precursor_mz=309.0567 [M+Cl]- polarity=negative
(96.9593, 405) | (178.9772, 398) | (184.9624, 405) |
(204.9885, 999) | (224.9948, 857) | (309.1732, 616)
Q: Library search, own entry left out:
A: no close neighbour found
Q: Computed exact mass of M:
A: 274.0873
Q: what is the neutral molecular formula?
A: C15H15ClN2O
Q: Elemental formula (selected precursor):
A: C15H15Cl2N2O-
Q: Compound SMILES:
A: Cc1ccccc1CNc1cc(C(N)=O)ccc1Cl
Q: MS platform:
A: Orbitrap ID-X
Q: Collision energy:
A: merged NCE 20/30/60
